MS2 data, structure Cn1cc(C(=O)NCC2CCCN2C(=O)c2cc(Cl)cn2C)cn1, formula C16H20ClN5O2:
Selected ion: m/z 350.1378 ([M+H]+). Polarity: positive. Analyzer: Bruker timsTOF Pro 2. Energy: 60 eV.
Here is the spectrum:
[78.0342, 10%] C5H4N+ / [82.0288, 4%] C4H4NO+ / [84.0813, 5%] C5H10N+ / [87.0000, 10%] / [91.0548, 21%] / [109.0402, 100%] C5H5N2O+ / [114.0110, 16%] C5H5ClN+ / [142.0061, 45%] C6H5ClNO+ / [149.0821, 4%] C7H9N4+ / [191.1302, 9%]
